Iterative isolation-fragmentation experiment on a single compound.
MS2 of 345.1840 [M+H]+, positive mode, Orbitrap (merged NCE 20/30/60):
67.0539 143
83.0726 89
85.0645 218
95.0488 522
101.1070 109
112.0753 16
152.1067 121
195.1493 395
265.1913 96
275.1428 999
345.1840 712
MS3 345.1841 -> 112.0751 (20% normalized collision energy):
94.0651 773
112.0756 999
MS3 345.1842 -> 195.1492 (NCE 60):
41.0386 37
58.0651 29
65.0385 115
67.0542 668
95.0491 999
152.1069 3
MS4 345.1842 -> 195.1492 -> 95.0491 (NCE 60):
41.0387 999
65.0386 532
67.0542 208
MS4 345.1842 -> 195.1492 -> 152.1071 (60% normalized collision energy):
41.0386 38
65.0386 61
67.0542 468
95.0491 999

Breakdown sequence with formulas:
C16H29N2O4S+ -(C10H19NO3S)-> C6H10NO+
C16H29N2O4S+ -(C5H10O3S)-> C11H19N2O+ -(C5H12N2)-> C6H7O+
C16H29N2O4S+ -(C5H10O3S)-> C11H19N2O+ -(C2H5N)-> C9H14NO+
Q: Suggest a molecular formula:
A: C16H28N2O4S
Q: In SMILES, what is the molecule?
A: CC(C)C(=O)N1CCCN(C(=O)C2(S(C)(=O)=O)CCCC2)CC1
